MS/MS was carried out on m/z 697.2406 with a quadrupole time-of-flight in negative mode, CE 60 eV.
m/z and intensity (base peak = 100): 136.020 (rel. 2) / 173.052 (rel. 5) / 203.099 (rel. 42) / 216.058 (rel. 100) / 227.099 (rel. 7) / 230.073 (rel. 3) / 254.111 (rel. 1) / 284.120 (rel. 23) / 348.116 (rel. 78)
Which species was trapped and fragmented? [2M-H]-
Candidate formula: C17H17F2N3O3
What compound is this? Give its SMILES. Cn1cc(C(=O)N2CCCC(C(=O)O)C2)c(-c2ccc(F)cc2F)n1
